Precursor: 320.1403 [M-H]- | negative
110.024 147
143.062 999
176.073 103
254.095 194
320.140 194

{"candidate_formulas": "C19H19N3O2 (-0.5 ppm), C16H23ClF3N (+1.4 ppm), C12H24FN5S2 (+5.8 ppm); 34 CHNOPSFCl formulas within 10 ppm", "formula": "C19H19N3O2", "smiles": "O=C(CNC(=O)C1CC2C=CC1C2)Nc1cccc2cccnc12", "name": "2-({bicyclo[2.2.1]hept-5-en-2-yl}formamido)-N-(quinolin-8-yl)acetamide", "instrument": "Bruker timsTOF Pro 2", "collision_energy": "stepped 20/40/60 eV", "ccs": "178.7"}
